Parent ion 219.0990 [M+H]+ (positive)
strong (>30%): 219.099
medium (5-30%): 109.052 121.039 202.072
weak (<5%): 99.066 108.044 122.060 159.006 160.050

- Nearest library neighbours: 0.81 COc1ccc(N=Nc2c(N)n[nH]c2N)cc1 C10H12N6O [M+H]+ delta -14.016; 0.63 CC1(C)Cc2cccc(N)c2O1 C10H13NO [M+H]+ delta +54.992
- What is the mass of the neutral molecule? 218.0916
- Candidate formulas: C9H10N6O (+0.5 ppm), C11H13F3O (-0.6 ppm), C9H18N2S2 (+2.7 ppm); 5 CHNOPSFCl formulas within 5 ppm
- What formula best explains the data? C9H10N6O
- Any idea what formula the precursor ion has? C9H11N6O+
- Main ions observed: 202.072 C9H8N5O+; 121.039 C6H5N2O+
- Can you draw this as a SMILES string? Nc1n[nH]c(N)c1N=Nc1ccc(O)cc1
- Instrument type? Orbitrap ID-X
- Collision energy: NCE 20
